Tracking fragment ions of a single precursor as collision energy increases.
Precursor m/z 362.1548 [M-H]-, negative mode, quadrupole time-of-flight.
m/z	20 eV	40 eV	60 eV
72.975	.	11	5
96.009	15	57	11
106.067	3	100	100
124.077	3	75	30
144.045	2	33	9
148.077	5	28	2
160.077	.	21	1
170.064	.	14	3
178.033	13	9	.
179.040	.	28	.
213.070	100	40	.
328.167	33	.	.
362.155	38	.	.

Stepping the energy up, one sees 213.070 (C9H13N2O2S-) lose its lead to 106.067 (C7H8N-).
Fragment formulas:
213.070 C9H13N2O2S-, 179.040 C9H9NOS-, 178.033 C9H8NOS-, 170.064 C8H12NOS-, 148.077 C9H10NO-, 124.077 C7H10NO-, 106.067 C7H8N-, 72.975 C2HOS-
Anyone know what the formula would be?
C18H25N3O3S
Report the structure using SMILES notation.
Cc1ccc(NC(=O)CSCC(=O)NC2CCCC(C(N)=O)C2)cc1
Title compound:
3-[2-({[(4-methylphenyl)carbamoyl]methyl}sulfanyl)acetamido]cyclohexane-1-carboxamide
